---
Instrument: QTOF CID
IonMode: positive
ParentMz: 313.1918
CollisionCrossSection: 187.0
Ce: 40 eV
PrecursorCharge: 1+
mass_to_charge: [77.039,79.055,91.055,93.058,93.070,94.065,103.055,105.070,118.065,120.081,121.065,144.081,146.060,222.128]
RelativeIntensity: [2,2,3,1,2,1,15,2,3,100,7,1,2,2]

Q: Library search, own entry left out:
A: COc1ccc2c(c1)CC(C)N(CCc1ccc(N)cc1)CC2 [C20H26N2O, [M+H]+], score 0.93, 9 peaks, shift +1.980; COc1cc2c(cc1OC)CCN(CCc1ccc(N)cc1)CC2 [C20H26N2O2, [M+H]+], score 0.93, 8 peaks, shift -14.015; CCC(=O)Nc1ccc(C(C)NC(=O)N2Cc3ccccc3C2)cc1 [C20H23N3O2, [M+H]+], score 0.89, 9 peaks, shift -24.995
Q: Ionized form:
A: [M+H]+
Q: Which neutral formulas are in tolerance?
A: C19H24N2O2 (+2.4 ppm), C9H25FN8OS (-3.5 ppm), C12H21FN8O (+7.3 ppm); 26 CHNOPSFCl formulas within 10 ppm
Q: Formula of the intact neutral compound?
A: C19H24N2O2
Q: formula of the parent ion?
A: C19H25N2O2+
Q: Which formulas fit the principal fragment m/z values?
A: 121.065 C8H9O+, 120.081 C8H10N+, 118.065 C8H8N+, 103.055 C8H7+, 91.055 C7H7+
Q: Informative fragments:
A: 91.055 = benzyl/tropylium, 77.039 = phenyl
Q: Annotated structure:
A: c1ccccc1C(CO)C(=O)Nc1ccc(CCN(C)C)cc1
